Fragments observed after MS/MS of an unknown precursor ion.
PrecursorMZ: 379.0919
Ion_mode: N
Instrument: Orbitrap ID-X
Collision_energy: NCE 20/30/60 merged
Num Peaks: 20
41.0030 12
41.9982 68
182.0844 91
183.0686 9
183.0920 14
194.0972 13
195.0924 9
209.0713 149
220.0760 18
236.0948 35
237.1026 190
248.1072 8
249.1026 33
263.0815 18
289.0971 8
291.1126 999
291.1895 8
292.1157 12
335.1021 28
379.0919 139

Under [M-H]-, neutral M equals 379.0919 + 1.0073 = 380.0992 Da.
We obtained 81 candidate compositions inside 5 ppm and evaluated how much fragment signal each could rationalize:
C11H15F3N8O2S +0.3 ppm, 97%
C12H19F2N6O2PS -1.1 ppm, 98%
C13H19ClF2N6OS -1.5 ppm, 97%
C20H16N2O6 -4.4 ppm, 98%
Parsimony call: C20H16N2O6 (-4.4 ppm, RDBE 14) beats C12H19F2N6O2PS, which covers the fragments equally but needs more heteroatom kinds.
Fragment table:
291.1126 C18H15N2O2-, loss of C2O4
237.1026 C15H13N2O-, loss of C5H2O5
209.0713 C13H9N2O-, loss of C7H6O5
182.0844 C12H10N2-, loss of C8H5O6
41.9982 CNO-, loss of C19H15NO5; cyanate
Explained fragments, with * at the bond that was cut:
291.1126 *C=CC(=O)Nc1ccc(-c2ccc(NC(=O)C=C*)cc2)cc1
182.0844 *Nc1ccc(-c2ccc(N*)cc2)cc1
The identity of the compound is c1(-c2ccc(NC(=O)C=CC(=O)O)cc2)ccc(NC(=O)C=CC(=O)O)cc1, formula C20H16N2O6.
Note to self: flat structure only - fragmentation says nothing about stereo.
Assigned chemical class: Biphenyls and derivatives
